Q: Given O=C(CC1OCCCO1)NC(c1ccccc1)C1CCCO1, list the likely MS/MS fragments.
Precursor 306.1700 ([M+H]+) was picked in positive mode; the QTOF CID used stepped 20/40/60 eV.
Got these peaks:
# low (below 5%)
71.0128 / 117.0703 / 129.0560 / 178.1230
# mid (5-30%)
87.0441 / 146.0818 / 306.1705
# high (above 30% of base peak)
91.0543 / 161.0968
CCS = 165.2
